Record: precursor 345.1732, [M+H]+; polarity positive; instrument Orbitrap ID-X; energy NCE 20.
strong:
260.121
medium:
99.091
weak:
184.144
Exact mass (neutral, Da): 344.1671. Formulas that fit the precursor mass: C10H28N6O3S2 (-1.5 ppm), C10H23ClF2N8O (+2.3 ppm), C14H29FO6S (-2.8 ppm), C18H24N4OS (-3.4 ppm), C15H25ClF4N2 (+4.9 ppm); 26 CHNOPSFCl formulas within 5 ppm. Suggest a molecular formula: C18H24N4OS. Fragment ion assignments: 260.121 C14H18N3S+; 99.091 C5H11N2+. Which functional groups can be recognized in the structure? tertiary amine, urea, benzene ring, piperazine, thiazole. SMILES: CC(C)NC(=O)N1CCN(Cc2nc(-c3ccccc3)cs2)CC1.
